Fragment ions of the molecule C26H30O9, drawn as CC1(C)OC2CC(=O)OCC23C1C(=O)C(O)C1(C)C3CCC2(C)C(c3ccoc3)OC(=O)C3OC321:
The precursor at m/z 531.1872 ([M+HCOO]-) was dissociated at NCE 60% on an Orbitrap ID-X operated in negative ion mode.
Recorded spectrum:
123.0444 | 100 "C7H7O2-"; 65.0391 | 24 "C5H5-"; 163.0755 | 21 "C10H11O2-"; 166.0262 | 13 "C8H6O4-"; 259.1328 | 12 "C16H19O3-"; 95.0496 | 12 "C6H7O-"; 105.0340 | 11 "C7H5O-"; 109.0652 | 9 "C7H9O-"; 231.1380 | 9 "C15H19O2-"; 213.1276 | 9 "C15H17O-"; 59.0132 | 8 "C2H3O2-"; 161.0600 | 8 "C10H9O2-"; 137.0600 | 7 "C8H9O2-"; 83.0496 | 6 "C5H7O-"; 111.0445 | 6 "C6H7O2-"; 72.9925 | 5 "C2HO3-"
